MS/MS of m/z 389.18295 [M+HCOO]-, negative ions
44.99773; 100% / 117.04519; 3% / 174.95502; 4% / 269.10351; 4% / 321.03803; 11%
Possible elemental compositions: C18H24N4O3 (-0.3 ppm), C9H26FN8O3P (-0.6 ppm), C14H28F3N2O2P (+2.0 ppm), C15H25FN4O4 (-3.6 ppm), C18H27ClF2N2 (+4.8 ppm); 23 CHNOPSFCl formulas within 5 ppm
What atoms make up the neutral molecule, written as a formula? C18H24N4O3
What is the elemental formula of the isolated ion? C19H25N4O5-
What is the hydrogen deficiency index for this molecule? 9
Tentative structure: CC(C)(C)OC(=O)NCC(=O)N1CCC(n2cnc3ccccc32)C1
Instrument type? Orbitrap ID-X
Energy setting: merged NCE 15/20/60
